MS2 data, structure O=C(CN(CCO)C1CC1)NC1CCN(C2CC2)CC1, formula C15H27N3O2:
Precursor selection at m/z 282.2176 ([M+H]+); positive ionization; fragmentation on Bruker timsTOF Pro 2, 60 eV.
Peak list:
Major [above 30% of base peak]:
70.0654 / 80.0502 / 82.0653 / 84.0812 / 96.0811 / 114.0917 / 124.1126
Moderate [5-30%]:
68.0497 / 77.0379 / 79.0543 / 81.0576 / 94.0646 / 108.0801 / 109.0881 / 122.0973 / 167.1180
Collision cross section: 166.9
